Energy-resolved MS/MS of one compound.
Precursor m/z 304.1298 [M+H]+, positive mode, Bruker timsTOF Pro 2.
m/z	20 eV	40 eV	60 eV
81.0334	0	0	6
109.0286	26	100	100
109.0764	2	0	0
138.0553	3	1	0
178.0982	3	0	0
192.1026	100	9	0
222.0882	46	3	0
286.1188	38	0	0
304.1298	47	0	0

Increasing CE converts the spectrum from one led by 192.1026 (C11H14NO2+) to one led by 109.0286 (C6H5O2+).
formula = C15H17N3O4
smiles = Cc1ccoc1C(=O)N1CCCC(n2cc(C(=O)O)cn2)C1
